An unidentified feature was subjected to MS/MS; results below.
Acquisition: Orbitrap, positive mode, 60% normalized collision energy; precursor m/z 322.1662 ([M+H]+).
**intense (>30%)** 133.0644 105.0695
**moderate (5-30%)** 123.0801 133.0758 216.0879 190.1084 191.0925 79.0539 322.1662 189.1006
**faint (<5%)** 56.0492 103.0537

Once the [M+H]+ adduct is accounted for, M = 322.1662 - 1.0073 = 321.1589 Da.
Q: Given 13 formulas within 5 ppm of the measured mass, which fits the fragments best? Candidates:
C18H19N5O -0.1 ppm, 100%
C10H21ClFN9 -1.0 ppm, 81%
C15H20FN5O2 -3.7 ppm, 100%
Rather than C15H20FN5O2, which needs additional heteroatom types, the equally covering C18H19N5O is selected (-0.1 ppm, RDBE 12).
Interpreting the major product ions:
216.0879 C10H10N5O+, loss of C8H10
190.1084 C9H12N5+, loss of C9H8O
189.1006 C9H11N5+, loss of C9H9O
133.0644 C9H9O+, loss of C9H11N5
105.0695 C8H9+, loss of C10H11N5O
103.0537 C8H7+, loss of C10H13N5O
Matched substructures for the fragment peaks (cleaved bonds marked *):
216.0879 *C(=O)Nc1cnc(-n2nc(C)cc2C)nc1
190.1084 *Nc1cnc(-n2nc(C)cc2C)nc1
189.1006 *Nc1cnc(-n2nc(C)cc2C)nc1
133.0644 *C(=O)c1cc(C)ccc1C
Compound: Cc1ccc(C)c(C(=O)Nc2cnc(-n3nc(C)cc3C)nc2)c1; Formula: C18H19N5O
